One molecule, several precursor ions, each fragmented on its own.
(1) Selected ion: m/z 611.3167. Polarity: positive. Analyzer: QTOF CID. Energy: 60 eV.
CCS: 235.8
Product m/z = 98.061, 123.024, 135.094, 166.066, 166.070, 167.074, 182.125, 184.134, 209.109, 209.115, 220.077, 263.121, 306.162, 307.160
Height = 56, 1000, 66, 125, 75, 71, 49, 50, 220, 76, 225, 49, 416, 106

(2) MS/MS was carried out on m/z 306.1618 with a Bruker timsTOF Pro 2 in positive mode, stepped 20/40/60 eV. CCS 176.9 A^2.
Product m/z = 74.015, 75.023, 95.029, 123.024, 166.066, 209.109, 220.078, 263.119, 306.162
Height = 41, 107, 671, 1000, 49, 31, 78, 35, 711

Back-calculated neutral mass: 305.1547 from 611.3167 as [2M+H]+; 305.1545 from 306.1618 as [M+H]+.
Empirical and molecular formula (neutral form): C16H20FN3O2. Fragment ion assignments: from the [2M+H]+ precursor, 166.066 C9H9FNO+, 123.024 C7H4FO+, 98.061 C5H8NO+. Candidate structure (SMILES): O=C1CCC(CN2CCN(C(=O)c3cccc(F)c3)CC2)N1. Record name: 5-{[4-(3-fluorobenzoyl)piperazin-1-yl]methyl}pyrrolidin-2-one.
